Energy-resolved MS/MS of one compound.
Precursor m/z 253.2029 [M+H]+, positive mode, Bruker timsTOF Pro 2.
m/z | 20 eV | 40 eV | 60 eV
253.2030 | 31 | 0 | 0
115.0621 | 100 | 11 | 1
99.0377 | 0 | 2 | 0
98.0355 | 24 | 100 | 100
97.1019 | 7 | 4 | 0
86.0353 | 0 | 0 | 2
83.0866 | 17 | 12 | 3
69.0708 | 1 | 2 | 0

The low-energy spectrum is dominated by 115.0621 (C3H7N4O+), the high-energy spectrum by 98.0355 (C3H4N3O+).
Question: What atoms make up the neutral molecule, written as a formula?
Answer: C13H24N4O
Question: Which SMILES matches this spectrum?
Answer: C1(NCc2nc(=O)[nH][nH]2)CCCC1CCC(C)C
Question: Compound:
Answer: 5-({[2-(3-methylbutyl)cyclopentyl]amino}methyl)-2,3-dihydro-1H-1,2,4-triazol-3-one
